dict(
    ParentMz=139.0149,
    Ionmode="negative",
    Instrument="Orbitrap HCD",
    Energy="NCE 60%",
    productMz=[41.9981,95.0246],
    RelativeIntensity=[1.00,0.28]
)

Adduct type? [M-H]-
Monoisotopic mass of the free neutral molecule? 140.0222
Formula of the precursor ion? C5H3N2O3-
Label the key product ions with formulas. 95.0246 C4H3N2O-, 41.9981 CNO-
What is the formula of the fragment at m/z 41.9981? CNO-
Detected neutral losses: CO2 (carbon dioxide) to 95.0246
Which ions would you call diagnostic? 41.9981 = cyanate
So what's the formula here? C5H4N2O3
IHD? 5
Detected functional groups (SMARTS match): carboxylic acid
What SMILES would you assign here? O=C(O)c1cn[nH]c(=O)c1
